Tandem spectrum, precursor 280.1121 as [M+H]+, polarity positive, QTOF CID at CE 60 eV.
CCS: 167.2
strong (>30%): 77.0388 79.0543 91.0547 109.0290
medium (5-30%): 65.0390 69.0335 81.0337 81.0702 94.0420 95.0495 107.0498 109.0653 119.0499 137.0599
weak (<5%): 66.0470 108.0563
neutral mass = 279.1041
precursor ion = C13H18N3O2S+
formula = C13H17N3O2S
name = 3-(propan-2-yl)-N-[5-(propan-2-yl)-1,3,4-thiadiazol-2-yl]furan-2-carboxamide
smiles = CC(C)c1nnc(NC(=O)c2occc2C(C)C)s1
